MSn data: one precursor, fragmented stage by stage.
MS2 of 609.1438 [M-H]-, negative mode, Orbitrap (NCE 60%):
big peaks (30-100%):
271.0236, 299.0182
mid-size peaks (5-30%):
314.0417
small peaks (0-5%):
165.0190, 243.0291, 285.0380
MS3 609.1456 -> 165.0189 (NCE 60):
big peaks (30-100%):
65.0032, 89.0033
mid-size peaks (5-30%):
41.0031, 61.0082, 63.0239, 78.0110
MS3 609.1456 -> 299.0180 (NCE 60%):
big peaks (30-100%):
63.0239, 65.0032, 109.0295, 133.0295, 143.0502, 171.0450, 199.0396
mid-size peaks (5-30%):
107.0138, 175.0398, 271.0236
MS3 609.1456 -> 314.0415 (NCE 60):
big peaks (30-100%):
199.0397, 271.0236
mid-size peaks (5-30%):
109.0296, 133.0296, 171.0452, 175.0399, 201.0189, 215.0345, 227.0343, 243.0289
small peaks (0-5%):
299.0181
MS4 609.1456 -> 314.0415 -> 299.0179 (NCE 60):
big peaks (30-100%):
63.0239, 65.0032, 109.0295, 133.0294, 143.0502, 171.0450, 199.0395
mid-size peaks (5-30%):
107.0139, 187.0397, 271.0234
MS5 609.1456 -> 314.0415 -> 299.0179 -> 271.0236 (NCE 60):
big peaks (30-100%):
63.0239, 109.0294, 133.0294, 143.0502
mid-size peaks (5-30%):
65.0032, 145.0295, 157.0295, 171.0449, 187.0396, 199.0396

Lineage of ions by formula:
C27H29O16- -(C12H22O9)-> C15H7O7-
C27H29O16- -(C11H19O9)-> C16H10O7- -(CH3)-> C15H7O7- -(CO)-> C14H7O6-
FORMULA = C27H30O16
CLASS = Flavonoid glycosides
SMILES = COc1cc(O)c2c(=O)c(OC3OC(CO)C(O)C(O)C3OC3OCC(O)C(O)C3O)c(-c3ccc(O)c(O)c3)oc2c1
